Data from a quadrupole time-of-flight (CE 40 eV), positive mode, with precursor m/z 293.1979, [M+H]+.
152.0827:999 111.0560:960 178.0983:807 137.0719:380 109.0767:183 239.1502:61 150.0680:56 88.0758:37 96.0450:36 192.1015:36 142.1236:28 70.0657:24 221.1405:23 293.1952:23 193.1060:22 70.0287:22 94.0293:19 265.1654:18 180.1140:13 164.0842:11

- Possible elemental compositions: C8H24N10S (0.0 ppm), C12H25FN4O3 (-1.5 ppm), C15H24N4O2 (+2.4 ppm); 10 CHNOPSFCl formulas within 10 ppm
- Formula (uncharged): C15H24N4O2
- Output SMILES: COc1cc(N2CCN(CCOC3CCC3)CC2)ncn1
